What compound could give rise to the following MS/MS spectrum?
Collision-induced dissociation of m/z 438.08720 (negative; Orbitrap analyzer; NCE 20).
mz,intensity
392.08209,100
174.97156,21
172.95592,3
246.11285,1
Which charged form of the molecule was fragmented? [M+HCOO]-. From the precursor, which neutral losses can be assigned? CH2O2 (formic acid from the adduct) to 392.08209. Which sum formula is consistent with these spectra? C20H21Cl2NO3. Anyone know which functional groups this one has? amide, alcohol, benzene ring, aryl chloride. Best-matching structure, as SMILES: O=C(NCC1(c2ccccc2)CCOCC1)C(O)c1cc(Cl)cc(Cl)c1.
